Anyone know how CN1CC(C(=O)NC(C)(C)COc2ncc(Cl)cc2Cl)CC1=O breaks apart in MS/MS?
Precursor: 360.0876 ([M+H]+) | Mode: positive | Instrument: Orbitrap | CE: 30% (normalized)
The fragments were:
Abundant [over 30%] at m/z 154.086 [C8H12NO2+] 197.128 [C10H17N2O2+].
Less abundant [5 to 30%] at m/z 44.049 [C2H6N+].
Low abundance [up to 5%] at m/z 125.071 [C6H9N2O+] 100.039 [C4H6NO2+] 218.063.
